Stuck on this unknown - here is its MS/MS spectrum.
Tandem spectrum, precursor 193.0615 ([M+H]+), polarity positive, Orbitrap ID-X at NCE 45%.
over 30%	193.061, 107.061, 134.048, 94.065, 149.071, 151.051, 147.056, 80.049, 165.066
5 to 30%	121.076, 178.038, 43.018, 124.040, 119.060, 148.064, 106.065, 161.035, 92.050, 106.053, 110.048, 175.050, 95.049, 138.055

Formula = C9H8N2O3
Groups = carboxylic acid; benzene ring; imidazole
Smiles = Cn1c(=O)[nH]c2ccc(C(=O)O)cc21
